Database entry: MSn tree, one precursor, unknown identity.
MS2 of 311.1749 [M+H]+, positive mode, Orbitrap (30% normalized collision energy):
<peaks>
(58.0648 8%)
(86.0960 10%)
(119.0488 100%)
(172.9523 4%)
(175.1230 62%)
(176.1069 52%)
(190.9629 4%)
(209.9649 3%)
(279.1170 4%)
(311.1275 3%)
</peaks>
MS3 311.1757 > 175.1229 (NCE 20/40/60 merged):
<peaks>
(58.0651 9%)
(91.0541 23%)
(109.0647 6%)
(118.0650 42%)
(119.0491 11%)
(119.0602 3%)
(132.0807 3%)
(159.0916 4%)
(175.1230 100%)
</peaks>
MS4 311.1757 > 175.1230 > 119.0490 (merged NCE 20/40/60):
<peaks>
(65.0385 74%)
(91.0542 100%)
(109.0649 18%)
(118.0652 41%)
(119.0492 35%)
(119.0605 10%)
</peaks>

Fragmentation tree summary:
C19H23N2O2+ -(C8H8O2)-> C11H15N2+
Elemental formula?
C19H22N2O2
Report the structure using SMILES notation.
Cc1cccc(C(=O)NCC(C)NC(=O)c2cccc(C)c2)c1
Library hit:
3-methyl-N-{1-methyl-2-[(3-methylbenzoyl)amino]ethyl}benzamide
